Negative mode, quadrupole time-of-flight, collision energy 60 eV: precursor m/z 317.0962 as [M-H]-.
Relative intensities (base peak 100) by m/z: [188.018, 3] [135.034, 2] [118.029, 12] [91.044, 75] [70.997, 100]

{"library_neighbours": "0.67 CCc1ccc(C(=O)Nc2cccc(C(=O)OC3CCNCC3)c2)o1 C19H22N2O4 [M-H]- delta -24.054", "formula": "C16H18N2O3S", "fragments": "118.029 C7H4NO-, 91.044 C6H5N-", "groups": "ester, amide, benzene ring, thiazole", "smiles": "Cc1nc(CC(=O)Nc2ccc(C(=O)OC(C)C)cc2)cs1"}
